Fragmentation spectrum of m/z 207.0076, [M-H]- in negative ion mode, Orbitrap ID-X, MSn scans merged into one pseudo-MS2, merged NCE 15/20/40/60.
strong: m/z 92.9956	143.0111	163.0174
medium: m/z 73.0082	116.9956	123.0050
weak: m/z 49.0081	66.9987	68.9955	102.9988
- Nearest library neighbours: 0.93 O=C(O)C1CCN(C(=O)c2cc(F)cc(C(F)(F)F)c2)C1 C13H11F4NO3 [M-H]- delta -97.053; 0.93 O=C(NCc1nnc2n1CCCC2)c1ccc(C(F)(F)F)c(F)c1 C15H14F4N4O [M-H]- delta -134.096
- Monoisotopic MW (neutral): 208.0147
- Formula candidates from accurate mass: C8H4F4O2 (+0.6 ppm), C6HFN6O2 (+1.8 ppm), C6H9FN2OS2 (+4.1 ppm), C7H9ClO5 (+4.9 ppm); 9 CHNOPSFCl formulas within 5 ppm
- What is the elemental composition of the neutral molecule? C8H4F4O2
- Major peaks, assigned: 163.0174 C7H3F4-, 143.0111 C7H2F3-, 73.0082 C6H-
- Neutral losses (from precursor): CO2 (carbon dioxide) to 163.0174
- Which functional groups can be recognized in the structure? carboxylic acid; benzene ring; trifluoromethyl; aryl fluoride
- Resolved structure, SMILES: c1ccc(C(F)(F)F)c(C(=O)O)c1F
- Identify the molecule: 2-Fluoro-6-(trifluoromethyl)benzoic acid
